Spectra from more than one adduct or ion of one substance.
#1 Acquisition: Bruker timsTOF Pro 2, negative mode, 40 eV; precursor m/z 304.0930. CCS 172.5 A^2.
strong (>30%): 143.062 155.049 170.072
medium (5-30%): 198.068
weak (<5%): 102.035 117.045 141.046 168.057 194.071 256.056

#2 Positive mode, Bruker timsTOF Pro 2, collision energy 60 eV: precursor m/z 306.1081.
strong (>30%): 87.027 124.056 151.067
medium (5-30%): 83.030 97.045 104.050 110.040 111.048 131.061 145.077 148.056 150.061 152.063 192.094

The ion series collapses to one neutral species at 305.1003 from 304.0930 as [M-H]-, 305.1008 from 306.1081 as [M+H]+.
- MolecularFormula: C15H16FN3OS
- Annotate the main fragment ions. from the [M-H]- precursor, 256.056 C13H10N3OS-; 198.068 C11H8N3O-; 170.072 C10H8N3-; 168.057 C10H6N3-; 143.062 C9H7N2-
- Can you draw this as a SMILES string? Cc1cc(NC(=O)C2CCCS2)n(-c2ccccc2F)n1
- What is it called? N-[1-(2-fluorophenyl)-3-methyl-1H-pyrazol-5-yl]thiolane-2-carboxamide
